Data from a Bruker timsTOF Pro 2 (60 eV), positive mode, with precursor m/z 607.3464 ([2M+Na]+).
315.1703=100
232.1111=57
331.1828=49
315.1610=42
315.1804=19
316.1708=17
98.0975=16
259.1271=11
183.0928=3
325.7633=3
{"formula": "C16H24N2O3", "fragments": "183.0928 C12H11N2+; 98.0975 C6H12N+", "smiles": "COc1cc(C)cc(CNC(=O)N2CC(C)OC(C)C2)c1"}
